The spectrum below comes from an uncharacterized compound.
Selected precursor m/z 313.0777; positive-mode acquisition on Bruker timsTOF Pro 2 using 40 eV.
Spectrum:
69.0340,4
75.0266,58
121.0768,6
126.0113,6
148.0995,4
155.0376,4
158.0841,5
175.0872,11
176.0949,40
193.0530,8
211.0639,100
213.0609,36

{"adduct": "[M+H]+", "formula": "C14H17ClN2O2S", "rdbe": "7", "smiles": "CSC(C)C(=O)Nc1cc(N2CCCC2=O)ccc1Cl"}
